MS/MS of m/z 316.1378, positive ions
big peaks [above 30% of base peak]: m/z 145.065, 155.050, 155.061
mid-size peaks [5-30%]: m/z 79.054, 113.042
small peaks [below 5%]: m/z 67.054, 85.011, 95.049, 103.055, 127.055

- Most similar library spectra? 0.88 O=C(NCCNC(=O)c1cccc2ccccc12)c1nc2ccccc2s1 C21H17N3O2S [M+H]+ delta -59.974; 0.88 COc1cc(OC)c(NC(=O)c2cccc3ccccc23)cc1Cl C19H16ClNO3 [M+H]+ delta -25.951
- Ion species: [M+H]+
- Elemental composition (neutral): C18H21NO2S
- Ion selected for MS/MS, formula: C18H22NO2S+
- Note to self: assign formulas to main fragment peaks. 155.050 C11H7O+, 113.042 C6H9S+, 79.054 C6H7+
- Assigned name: N-((4-methoxytetrahydro-2H-thiopyran-4-yl)methyl)-1-naphthamide
- Inferred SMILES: COC1(CNC(=O)c2cccc3ccccc23)CCSCC1
- Instrument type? Orbitrap ID-X
- CE: NCE 60
